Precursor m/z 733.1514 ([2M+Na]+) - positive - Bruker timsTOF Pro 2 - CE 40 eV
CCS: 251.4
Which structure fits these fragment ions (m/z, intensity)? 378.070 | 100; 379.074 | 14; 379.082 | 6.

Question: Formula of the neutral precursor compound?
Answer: C12H16F3N3O4S
